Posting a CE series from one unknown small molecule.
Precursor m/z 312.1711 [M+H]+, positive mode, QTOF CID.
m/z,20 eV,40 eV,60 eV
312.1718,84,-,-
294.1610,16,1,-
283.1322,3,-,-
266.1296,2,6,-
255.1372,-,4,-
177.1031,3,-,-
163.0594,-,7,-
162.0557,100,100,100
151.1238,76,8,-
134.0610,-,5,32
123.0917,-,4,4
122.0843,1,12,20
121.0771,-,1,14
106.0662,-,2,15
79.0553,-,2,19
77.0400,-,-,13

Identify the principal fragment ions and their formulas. 294.1610 C18H20N3O+, 162.0557 C9H8NO2+, 151.1238 C9H15N2+, 134.0610 C8H8NO+, 122.0843 C7H10N2+, 121.0771 C7H9N2+, 106.0662 C7H8N+, 79.0553 C6H7+
Which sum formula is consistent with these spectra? C18H21N3O2
Enter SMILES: c1ccc(N(C)CC)cc1NC(=O)c1cc2c([nH]c1=O)CCC2
